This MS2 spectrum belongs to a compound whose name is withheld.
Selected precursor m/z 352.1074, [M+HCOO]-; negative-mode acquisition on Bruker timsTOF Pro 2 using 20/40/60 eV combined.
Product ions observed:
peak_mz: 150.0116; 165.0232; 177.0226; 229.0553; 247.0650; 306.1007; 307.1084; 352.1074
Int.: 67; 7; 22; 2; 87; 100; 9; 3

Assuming [M+HCOO]-, what neutral mass results? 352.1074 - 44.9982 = 307.1092 Da.
Taking C15H18ClN3O2 from the 41 candidates at 10 ppm (+1.4 ppm error, RDBE 8).
Reading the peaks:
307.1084 C15H18ClN3O2-, loss of CHO2
306.1007 C15H17ClN3O2-, loss of formic acid from the adduct (CH2O2)
247.0650 C13H12ClN2O-, loss of C3H7NO3
177.0226 C9H6ClN2-, loss of C7H13NO4
165.0232 C8H6ClN2-, loss of C8H13NO4
150.0116 C8H5ClN-, loss of C8H14N2O4
Explained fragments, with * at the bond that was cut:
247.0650 *C1(O)CCCN(Cc2ccc(Cl)cc2C#N)C1
165.0232 *N(*)Cc1ccc(Cl)cc1C#N
150.0116 *Cc1ccc(Cl)cc1C#N
Structure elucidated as OC1(CC(N)=O)CCCN(Cc2ccc(Cl)cc2C#N)C1; its formula is C15H18ClN3O2.
Heads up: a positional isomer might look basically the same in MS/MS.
